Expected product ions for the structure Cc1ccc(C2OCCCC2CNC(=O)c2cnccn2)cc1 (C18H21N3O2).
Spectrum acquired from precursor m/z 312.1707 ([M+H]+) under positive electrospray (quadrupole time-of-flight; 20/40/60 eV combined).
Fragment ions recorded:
strong (>30%): 79.0293 [C4H3N2+] 105.0702 [C8H9+] 107.0243 [C5H3N2O+] 128.0624 [C10H8+] 136.0508 [C6H6N3O+] 143.0858 [C11H11+] 171.1172 [C13H15+]
medium (5-30%): 124.0509 [C5H6N3O+] 129.0692 [C10H9+] 141.0701 [C11H9+] 145.1005 [C11H13+] 189.1276 [C13H17O+]
CCS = 176.4
